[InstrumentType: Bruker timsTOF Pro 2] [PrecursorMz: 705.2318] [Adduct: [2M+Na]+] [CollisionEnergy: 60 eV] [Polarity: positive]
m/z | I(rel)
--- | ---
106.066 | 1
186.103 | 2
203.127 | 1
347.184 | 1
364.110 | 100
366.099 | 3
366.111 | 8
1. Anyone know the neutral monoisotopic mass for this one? 341.1209
2. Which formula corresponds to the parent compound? C15H20FN3O3S
3. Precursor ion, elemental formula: C30H40F2N6NaO6S2+
4. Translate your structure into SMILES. C=CCNC(=O)N1CCCC(NS(=O)(=O)c2cccc(F)c2)C1
